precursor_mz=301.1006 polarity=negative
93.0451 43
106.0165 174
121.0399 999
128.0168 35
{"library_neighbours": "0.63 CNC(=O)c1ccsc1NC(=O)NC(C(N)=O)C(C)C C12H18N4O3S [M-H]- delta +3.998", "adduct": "[M-H]-", "candidate_formulas": "C8H22N4O4S2 (-1.2 ppm), C13H22ClF3S (-1.3 ppm), C16H18N2O2S (-3.4 ppm), C9H23N2O5PS (+4.5 ppm); 24 CHNOPSFCl formulas within 5 ppm", "formula": "C16H18N2O2S", "precursor_ion": "C16H17N2O2S-", "fragments": "128.0168 C5H6NOS-", "smiles": "CNC(=O)c1ccsc1NC(=O)Cc1ccc(C)cc1C", "instrument": "Orbitrap ID-X", "collision_energy": "NCE 60%"}
